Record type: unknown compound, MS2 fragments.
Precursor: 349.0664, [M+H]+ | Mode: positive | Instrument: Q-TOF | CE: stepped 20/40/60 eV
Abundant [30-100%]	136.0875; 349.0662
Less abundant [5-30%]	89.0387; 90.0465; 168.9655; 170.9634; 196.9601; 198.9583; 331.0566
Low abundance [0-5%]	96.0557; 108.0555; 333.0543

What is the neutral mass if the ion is [M+H]+? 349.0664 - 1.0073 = 348.0591 Da.
Elemental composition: C15H17BrN4O, +1.6 ppm, RDBE 9.
My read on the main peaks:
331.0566 C15H16BrN4+, loss of water (H2O)
196.9601 C8H6BrO+, loss of C7H12N4
168.9655 C7H6Br+, loss of C8H12N4O
136.0875 C7H10N3+, loss of C8H8BrNO
96.0557 C4H6N3+, loss of C11H12BrNO
90.0465 C7H6+, loss of C8H12BrN4O
89.0387 C7H5+, loss of C8H13BrN4O
Our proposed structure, Cc1ccc(C(=O)NCCc2nncn2C2CC2)cc1Br, matches the formula C15H17BrN4O.
